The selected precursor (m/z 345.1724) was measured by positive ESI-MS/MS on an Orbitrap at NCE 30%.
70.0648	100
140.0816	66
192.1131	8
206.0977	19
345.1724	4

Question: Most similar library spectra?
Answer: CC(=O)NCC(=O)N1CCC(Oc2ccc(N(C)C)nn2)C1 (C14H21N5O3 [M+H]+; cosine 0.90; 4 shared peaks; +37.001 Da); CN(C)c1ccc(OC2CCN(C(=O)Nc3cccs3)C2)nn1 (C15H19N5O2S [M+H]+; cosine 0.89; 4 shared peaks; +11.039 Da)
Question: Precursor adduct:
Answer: [M+H]+
Question: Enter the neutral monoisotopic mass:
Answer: 344.1649
Question: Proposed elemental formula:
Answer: C18H21FN4O2
Question: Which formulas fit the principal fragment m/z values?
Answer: 206.0977 C12H13FNO+; 192.1131 C10H14N3O+; 140.0816 C6H10N3O+; 70.0648 C4H8N+
Question: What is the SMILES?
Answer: c1cc(CC(=O)N2CCC(Oc3ccc(N(C)C)nn3)C2)ccc1F
